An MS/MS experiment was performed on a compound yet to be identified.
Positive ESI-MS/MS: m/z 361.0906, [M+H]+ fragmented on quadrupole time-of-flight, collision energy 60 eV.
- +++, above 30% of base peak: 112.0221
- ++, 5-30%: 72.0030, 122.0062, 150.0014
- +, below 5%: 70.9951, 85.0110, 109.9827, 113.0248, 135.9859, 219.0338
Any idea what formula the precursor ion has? C15H17N6OS2+. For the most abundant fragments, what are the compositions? 122.0062 C6H4NS+, 112.0221 C5H6NS+. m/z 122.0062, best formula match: C6H4NS+. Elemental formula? C15H16N6OS2. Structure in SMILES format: Cc1csc(CN(C)Cc2nnc3n(C)c(=O)c4sccc4n23)n1.
